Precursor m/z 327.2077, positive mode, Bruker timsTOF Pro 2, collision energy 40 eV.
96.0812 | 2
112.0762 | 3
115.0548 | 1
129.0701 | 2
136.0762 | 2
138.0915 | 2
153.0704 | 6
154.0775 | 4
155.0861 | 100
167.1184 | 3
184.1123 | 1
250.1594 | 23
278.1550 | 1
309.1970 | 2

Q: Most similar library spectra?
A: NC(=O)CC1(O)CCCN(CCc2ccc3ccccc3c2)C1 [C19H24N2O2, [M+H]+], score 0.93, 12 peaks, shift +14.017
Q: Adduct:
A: [M+H]+
Q: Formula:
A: C20H26N2O2
Q: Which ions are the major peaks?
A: 250.1594 C18H20N+; 167.1184 C9H15N2O+; 155.0861 C12H11+; 154.0775 C12H10+; 153.0704 C12H9+
Q: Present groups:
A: amide, alcohol, tertiary amine, benzene ring, piperidine
Q: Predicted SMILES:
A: C(C(=O)NC)C1(O)CCCN(CCc2ccc3ccccc3c2)C1
Q: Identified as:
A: 2-{3-hydroxy-1-[2-(naphthalen-2-yl)ethyl]piperidin-3-yl}-N-methylacetamide
